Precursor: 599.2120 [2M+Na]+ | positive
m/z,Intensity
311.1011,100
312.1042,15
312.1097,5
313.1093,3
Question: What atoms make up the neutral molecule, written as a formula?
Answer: C15H16N2O4
Question: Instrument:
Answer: Bruker timsTOF Pro 2
Question: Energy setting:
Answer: 20 eV
Question: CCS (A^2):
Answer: 230.2
